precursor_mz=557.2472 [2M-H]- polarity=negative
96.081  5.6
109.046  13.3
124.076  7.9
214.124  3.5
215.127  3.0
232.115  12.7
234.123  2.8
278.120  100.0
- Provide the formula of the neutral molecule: C15H18FNO3
- PRECURSOR_FORMULA: C30H35F2N2O6-
- Annotation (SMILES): Cc1cc(F)cc(C(=O)N2CCCC(C)C2C(=O)O)c1
- MS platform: Bruker timsTOF Pro 2
- Collision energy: 20/40/60 eV combined
- CCS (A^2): 225.0
